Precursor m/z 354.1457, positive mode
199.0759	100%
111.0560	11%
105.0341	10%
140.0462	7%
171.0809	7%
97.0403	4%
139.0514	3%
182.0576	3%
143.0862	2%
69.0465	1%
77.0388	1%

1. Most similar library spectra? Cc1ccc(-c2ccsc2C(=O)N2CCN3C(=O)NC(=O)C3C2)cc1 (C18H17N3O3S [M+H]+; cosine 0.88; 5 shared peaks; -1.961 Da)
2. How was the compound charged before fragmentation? [M+H]+
3. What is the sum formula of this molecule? C19H19N3O4
4. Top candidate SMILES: C1C2C(=O)NC(=O)N2CCN1C(=O)c1c(-c2ccccc2)oc(C)c1C
5. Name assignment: 7-(4,5-dimethyl-2-phenylfuran-3-carbonyl)-octahydroimidazo[1,5-a]pyrazine-1,3-dione
6. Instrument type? Bruker timsTOF Pro 2
7. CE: 40 eV
8. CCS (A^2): 183.6
